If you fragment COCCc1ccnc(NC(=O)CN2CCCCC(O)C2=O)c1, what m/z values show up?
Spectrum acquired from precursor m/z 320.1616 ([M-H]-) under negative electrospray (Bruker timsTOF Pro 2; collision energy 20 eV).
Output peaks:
{119.061, 7}[C7H7N2-] {140.071, 2}[C7H10NO2-] {151.088, 19}[C8H11N2O-] {168.065, 9}[C8H10NO3-] {260.141, 5}[C14H18N3O2-] {288.135, 60}[C15H18N3O3-] {292.166, 8}[C15H22N3O3-] {320.162, 100}[C16H22N3O4-]
